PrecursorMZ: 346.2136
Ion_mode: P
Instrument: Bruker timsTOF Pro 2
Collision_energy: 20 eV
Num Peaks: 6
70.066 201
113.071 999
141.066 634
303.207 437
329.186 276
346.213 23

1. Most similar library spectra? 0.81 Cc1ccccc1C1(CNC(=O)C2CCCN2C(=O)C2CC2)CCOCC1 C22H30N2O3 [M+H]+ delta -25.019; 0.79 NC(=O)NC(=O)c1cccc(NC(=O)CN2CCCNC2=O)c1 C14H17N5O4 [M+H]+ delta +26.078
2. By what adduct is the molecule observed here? [M+H]+
3. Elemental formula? C19H27N3O3
4. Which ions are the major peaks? 329.186 C19H25N2O3+; 303.207 C18H27N2O2+; 141.066 C6H9N2O2+; 113.071 C5H9N2O+; 70.066 C4H8N+
5. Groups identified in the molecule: amide, urea, benzene ring, pyrrolidine
6. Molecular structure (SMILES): NC(=O)N1CCCC1C(=O)Nc1ccc(OCC2CCCCC2)cc1
